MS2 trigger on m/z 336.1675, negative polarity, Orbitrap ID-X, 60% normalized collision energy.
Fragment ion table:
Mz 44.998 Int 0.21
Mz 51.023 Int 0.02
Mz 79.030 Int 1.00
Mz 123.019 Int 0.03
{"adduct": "[M+HCOO]-", "formula": "C14H21N5O2", "precursor_ion": "C15H22N5O4-", "groups": "amide, tertiary amine, piperidine", "smiles": "CN(C)C(=O)CN1CCC(NC(=O)c2ccnnc2)CC1"}
